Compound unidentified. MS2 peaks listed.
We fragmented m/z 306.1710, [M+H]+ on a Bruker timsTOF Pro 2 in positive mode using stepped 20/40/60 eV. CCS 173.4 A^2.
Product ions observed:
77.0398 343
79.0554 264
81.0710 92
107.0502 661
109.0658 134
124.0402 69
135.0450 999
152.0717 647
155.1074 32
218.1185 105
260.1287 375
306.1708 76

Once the [M+H]+ adduct is accounted for, M = 306.1710 - 1.0073 = 305.1637 Da.
Formula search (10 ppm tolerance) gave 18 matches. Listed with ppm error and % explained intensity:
C10H23N7O2S +1.1 ppm, 73%
C17H23NO4 +3.3 ppm, 100%
C15H20FN5O -4.8 ppm, 90%
C11H24N5O3P +6.7 ppm, 73%
C10H20FN7O3 +8.4 ppm, 73%
Formula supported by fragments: C17H23NO4, +3.3 ppm, RDBE 7.
Assign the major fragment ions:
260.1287 C15H18NO3+, loss of ethanol (C2H6O)
218.1185 C13H16NO2+, loss of C4H8O2
152.0717 C8H10NO2+, loss of C9H14O2
135.0450 C8H7O2+, loss of C9H17NO2
109.0658 C7H9O+, loss of C10H15NO3
107.0502 C7H7O+, loss of C10H17NO3
81.0710 C6H9+, loss of C11H15NO4
79.0554 C6H7+, loss of C11H17NO4
77.0398 C6H5+, loss of C11H19NO4
Annotation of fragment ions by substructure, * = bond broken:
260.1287 *C(=O)CC1(NC(=O)c2ccoc2C2CC2)CCCC1
218.1185 *C1(NC(=O)c2ccoc2C2CC2)CCCC1
152.0717 *NC(=O)c1ccoc1C1CC1
135.0450 *C(=O)c1ccoc1C1CC1
Taken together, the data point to CCOC(=O)CC1(NC(=O)c2ccoc2C2CC2)CCCC1 (C17H23NO4).
